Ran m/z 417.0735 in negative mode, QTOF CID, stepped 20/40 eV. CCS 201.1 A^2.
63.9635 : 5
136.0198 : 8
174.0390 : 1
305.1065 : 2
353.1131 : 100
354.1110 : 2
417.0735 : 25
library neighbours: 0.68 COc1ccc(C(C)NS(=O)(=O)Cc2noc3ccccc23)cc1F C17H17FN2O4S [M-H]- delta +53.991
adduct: [M-H]-
candidate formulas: C20H19FN2O3S2 (-3.2 ppm), C10H22F3N2O8PS (+5.1 ppm), C18H16F2N6S2 (-9.1 ppm); 277 CHNOPSFCl formulas within 10 ppm
formula: C20H19FN2O3S2
fragments: 63.9635 O2S-
groups: amide, sulfone, benzene ring, thiazole, aryl fluoride
smiles: CN(Cc1cccc(F)c1)C(=O)CS(=O)(=O)Cc1csc(-c2ccccc2)n1
